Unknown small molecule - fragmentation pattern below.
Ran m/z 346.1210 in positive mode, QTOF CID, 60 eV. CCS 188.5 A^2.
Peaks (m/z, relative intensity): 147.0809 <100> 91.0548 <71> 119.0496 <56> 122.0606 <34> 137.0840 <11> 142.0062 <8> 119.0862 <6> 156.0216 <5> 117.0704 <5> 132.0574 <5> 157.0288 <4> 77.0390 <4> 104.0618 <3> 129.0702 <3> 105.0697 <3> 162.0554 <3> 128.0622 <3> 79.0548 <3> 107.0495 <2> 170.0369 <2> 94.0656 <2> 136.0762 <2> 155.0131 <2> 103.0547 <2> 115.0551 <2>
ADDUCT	[M+H]+
NEUTRAL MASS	345.1132
PRECURSOR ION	C19H21ClNO3+
FRAGMENTS	156.0216 C7H7ClNO+; 147.0809 C10H11O+; 137.0840 C8H11NO+; 122.0606 C7H8NO+; 119.0862 C9H11+; 119.0496 C8H7O+; 117.0704 C9H9+; 91.0548 C7H7+
DIAGNOSTIC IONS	91.0548 = benzyl/tropylium; 77.0390 = phenyl
FORMULA	C19H20ClNO3
RDBE	10
GROUPS	amide, methoxy, benzene ring, aryl chloride
SMILES	COc1ccc(N(C)C(=O)Cc2ccc3c(c2)CCCO3)cc1Cl
